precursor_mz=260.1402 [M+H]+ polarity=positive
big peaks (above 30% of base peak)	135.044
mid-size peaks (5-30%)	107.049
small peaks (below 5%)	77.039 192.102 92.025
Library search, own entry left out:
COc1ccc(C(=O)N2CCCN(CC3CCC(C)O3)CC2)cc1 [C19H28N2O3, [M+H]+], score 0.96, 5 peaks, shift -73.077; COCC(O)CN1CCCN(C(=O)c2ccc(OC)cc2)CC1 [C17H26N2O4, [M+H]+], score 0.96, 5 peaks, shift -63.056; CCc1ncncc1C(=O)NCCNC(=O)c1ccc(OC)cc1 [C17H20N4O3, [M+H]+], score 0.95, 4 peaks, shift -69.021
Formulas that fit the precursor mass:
C11H18FN3O3 (-1.1 ppm), C6H19ClFN7O (+2.2 ppm), C14H17N3O2 (+3.3 ppm), C8H19F2N3O4 (-5.6 ppm), C11H21ClF3N (+5.6 ppm); 13 CHNOPSFCl formulas within 10 ppm
Elemental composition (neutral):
C14H17N3O2
Fragment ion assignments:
192.102 C11H14NO2+, 135.044 C8H7O2+, 107.049 C7H7O+, 77.039 C6H5+
Molecular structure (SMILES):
COc1ccc(C(=O)NCCCn2ccnc2)cc1
Instrument:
Bruker timsTOF Pro 2
Collision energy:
40 eV
CCS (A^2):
163.9
